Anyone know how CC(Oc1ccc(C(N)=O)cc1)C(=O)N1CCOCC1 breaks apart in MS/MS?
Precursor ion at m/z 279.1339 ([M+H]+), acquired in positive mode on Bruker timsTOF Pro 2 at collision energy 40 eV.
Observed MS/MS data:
{"mz_array": [70.066, 72.045, 86.060, 87.067, 88.076, 93.070, 95.050, 98.060, 103.018, 114.091, 119.049, 120.046, 121.028, 136.076, 164.072],
 "intensity_array": [10, 10, 21, 11, 28, 10, 9, 11, 28, 100, 7, 11, 23, 32, 17],
 "label": ["C4H8N+", "C3H6NO+", "C4H8NO+", "C4H9NO+", "C4H10NO+", "C7H9+", "C6H7O+", "C5H8NO+", "C7H3O+", "C6H12NO+", "C8H7O+", "C7H6NO+", "C7H5O2+", "C8H10NO+", "C9H10NO2+"]}
Ion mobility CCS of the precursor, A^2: 168.9
